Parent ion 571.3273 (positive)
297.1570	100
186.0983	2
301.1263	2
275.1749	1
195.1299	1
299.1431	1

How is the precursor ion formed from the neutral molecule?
[2M+Na]+
Give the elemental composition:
C16H22N2O2
For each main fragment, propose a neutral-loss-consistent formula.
297.1570 C16H22N2NaO2+
Instrument:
Bruker timsTOF Pro 2
Which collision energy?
20/40/60 eV combined
